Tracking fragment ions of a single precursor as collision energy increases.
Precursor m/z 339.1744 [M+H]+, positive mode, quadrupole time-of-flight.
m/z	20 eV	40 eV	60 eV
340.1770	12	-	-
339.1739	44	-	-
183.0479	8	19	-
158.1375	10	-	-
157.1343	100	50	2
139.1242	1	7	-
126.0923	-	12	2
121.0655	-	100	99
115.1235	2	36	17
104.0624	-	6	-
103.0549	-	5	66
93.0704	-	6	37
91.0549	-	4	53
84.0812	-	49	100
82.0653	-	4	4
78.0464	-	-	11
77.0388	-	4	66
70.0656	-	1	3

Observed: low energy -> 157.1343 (C8H17N2O+) base peak; high energy -> 84.0812 (C5H10N+) base peak.
Q: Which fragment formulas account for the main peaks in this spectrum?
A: 183.0479 C9H11O2S+, 157.1343 C8H17N2O+, 126.0923 C7H12NO+, 115.1235 C6H15N2+, 103.0549 C8H7+, 93.0704 C7H9+, 91.0549 C7H7+, 84.0812 C5H10N+
Q: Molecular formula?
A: C17H26N2O3S
Q: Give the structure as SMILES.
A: C1CN(C(C)=O)CC1CN(C)C(C)c1ccc(S(C)(=O)=O)cc1
